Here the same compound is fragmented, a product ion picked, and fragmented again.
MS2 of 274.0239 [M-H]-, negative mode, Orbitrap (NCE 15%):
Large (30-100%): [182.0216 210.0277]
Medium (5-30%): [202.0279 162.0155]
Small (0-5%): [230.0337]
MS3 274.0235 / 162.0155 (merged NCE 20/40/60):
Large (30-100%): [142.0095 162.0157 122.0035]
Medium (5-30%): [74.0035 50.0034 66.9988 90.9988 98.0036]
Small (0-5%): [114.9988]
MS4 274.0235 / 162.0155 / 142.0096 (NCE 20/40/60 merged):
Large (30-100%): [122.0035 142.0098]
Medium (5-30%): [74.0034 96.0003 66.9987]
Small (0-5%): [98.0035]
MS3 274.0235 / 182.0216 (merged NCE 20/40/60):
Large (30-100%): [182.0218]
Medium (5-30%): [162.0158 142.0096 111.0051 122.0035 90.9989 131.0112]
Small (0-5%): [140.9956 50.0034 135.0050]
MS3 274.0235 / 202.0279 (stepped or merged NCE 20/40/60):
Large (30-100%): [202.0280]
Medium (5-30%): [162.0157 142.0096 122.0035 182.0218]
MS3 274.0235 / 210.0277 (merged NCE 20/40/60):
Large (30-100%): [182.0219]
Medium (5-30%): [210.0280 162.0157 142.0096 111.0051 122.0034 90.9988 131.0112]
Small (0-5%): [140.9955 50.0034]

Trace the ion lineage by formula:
C10H4F4N3O2-, minus CHFO2 gives C9H3F3N3-
Formula	C10H5F4N3O2
Smiles	O=C(O)c1nnn(-c2ccccc2F)c1C(F)(F)F
Name	1-(2-fluorophenyl)-5-(trifluoromethyl)-1H-1,2,3-triazole-4-carboxylic acid
